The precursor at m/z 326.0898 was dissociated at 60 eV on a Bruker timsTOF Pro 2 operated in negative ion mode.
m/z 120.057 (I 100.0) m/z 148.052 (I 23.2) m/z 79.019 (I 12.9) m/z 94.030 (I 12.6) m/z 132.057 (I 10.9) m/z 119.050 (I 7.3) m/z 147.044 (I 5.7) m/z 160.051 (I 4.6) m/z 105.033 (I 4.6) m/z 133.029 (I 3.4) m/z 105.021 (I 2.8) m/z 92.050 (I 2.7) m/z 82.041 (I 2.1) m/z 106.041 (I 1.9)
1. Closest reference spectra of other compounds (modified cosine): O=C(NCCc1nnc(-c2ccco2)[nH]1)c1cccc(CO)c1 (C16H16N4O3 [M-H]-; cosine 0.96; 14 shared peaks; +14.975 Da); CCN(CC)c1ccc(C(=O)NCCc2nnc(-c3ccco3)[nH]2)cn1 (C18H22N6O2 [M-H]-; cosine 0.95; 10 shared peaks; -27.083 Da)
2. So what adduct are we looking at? [M-H]-
3. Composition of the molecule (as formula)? C15H13N5O4
4. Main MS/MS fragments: 160.051 C8H6N3O-; 148.052 C7H6N3O-; 132.057 C7H6N3-; 120.057 C6H6N3-; 94.030 C5H4NO-
5. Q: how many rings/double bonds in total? 12
6. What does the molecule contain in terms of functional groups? carboxylic acid, amide, pyridine, furan
7. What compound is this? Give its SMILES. O=C(O)c1cccc(C(=O)NCCc2nnc(-c3ccco3)[nH]2)n1
